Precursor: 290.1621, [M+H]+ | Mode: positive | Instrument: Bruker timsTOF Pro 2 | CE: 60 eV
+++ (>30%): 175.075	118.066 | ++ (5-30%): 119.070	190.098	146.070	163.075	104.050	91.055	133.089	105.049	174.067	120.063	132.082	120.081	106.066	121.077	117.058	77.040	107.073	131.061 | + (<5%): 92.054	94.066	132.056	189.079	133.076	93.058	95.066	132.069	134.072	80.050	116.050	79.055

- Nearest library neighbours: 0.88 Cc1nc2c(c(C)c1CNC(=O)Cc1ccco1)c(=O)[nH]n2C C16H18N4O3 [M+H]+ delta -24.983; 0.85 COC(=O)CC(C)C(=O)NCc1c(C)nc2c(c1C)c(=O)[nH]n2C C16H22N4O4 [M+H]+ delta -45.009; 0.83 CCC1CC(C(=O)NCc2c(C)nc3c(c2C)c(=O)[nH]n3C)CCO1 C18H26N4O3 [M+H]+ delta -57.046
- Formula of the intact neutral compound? C14H19N5O2
- Assign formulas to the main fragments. 190.098 C10H12N3O+; 189.079 C9H9N4O+; 174.067 C9H8N3O+; 132.056 C7H6N3+
- Anyone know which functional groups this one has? urea, pyridine, pyrazole
- Putative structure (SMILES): Cc1nc2c(c(C)c1CNC(=O)NC1CC1)c(=O)[nH]n2C
